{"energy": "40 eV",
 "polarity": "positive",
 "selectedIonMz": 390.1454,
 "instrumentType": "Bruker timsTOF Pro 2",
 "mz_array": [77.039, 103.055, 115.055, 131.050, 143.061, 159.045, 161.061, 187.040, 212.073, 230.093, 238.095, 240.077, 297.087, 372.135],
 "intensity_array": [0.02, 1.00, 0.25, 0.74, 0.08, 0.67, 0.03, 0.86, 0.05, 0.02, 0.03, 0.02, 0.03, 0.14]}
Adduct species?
[M+H]+
What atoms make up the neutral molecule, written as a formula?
C22H19N3O4
So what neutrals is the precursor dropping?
H2O (water) to 372.135
Diagnostic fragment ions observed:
77.039 = phenyl
Top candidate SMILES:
Cc1ccc2oc(C(=O)Nc3c(C)n(C)n(-c4ccccc4)c3=O)cc(=O)c2c1
